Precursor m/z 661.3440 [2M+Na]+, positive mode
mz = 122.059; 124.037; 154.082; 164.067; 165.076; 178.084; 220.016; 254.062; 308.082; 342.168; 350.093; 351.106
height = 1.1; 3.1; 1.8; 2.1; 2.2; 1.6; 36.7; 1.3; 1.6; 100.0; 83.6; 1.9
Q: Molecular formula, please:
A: C18H25NO4
Q: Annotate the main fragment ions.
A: 342.168 C18H25NNaO4+, 124.037 C4H7NNaO2+
Q: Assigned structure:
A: COC1CC(CO)N(C(=O)COc2ccc3c(c2)CCCC3)C1
Q: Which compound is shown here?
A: 1-[(2S,4R)-2-(hydroxymethyl)-4-methoxypyrrolidin-1-yl]-2-(5,6,7,8-tetrahydronaphthalen-2-yloxy)ethan-1-one
Q: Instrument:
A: Bruker timsTOF Pro 2
Q: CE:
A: 60 eV
Q: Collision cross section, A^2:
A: 256.6
